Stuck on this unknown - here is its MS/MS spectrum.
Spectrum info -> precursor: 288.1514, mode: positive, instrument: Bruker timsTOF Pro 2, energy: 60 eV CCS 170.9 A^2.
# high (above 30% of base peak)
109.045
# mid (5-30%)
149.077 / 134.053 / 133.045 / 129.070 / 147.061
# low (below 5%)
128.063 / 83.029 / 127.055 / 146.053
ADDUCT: [M+H]+
FORMULA: C16H18FN3O
SMILES: O=C(CCn1cccn1)NC1CCCc2cc(F)ccc21
